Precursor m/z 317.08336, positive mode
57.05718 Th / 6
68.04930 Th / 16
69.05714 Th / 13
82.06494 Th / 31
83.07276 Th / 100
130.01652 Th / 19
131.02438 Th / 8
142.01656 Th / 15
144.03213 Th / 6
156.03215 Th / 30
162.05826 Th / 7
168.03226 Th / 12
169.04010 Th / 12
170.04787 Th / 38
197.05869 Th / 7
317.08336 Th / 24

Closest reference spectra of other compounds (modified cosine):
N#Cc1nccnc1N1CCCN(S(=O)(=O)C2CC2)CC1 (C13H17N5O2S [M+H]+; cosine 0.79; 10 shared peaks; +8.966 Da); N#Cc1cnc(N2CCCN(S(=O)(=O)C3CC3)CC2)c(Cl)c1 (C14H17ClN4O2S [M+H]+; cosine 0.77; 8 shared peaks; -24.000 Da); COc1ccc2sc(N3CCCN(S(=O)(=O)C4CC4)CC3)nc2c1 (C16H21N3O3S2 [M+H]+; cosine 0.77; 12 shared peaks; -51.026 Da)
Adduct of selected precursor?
[M+H]+
Neutral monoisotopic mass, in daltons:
316.0761
State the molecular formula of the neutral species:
C12H17ClN4O2S
Annotate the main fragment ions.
170.04787 C7H9ClN3+; 156.03215 C6H7ClN3+; 142.01656 C5H5ClN3+; 130.01652 C4H5ClN3+; 83.07276 C5H9N+; 82.06494 C5H8N+; 69.05714 C4H7N+; 68.04930 C4H6N+
Functional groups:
sulfonamide; pyrimidine; aryl chloride
Report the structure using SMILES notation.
O=S(=O)(C1CC1)N1CCCN(c2ncc(Cl)cn2)CC1
Can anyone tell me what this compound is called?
1-(5-chloropyrimidin-2-yl)-4-(cyclopropanesulfonyl)-1,4-diazepane
Instrument:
Orbitrap ID-X
Collision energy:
NCE 45%
